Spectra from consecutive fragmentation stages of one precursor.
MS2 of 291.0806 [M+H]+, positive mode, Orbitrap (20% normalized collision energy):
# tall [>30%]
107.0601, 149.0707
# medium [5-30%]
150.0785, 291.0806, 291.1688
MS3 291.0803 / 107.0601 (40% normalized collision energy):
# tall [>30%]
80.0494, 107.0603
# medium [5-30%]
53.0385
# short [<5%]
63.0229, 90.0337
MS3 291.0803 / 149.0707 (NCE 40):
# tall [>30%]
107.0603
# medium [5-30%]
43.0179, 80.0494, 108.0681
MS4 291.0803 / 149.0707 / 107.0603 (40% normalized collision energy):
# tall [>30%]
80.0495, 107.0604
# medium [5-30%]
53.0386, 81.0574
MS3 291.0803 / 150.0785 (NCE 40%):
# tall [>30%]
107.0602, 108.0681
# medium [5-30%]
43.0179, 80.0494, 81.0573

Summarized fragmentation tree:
C14H15N2O3S+, minus C8H8O3S gives C6H7N2+
C14H15N2O3S+, minus C6H6O2S gives C8H9N2O+, minus C2H2O gives C6H7N2+
C14H15N2O3S+, minus C6H5O2S gives C8H10N2O+
Give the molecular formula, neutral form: C14H14N2O3S
SMILES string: CC(=O)Nc1ccc(NS(=O)(=O)c2ccccc2)cc1
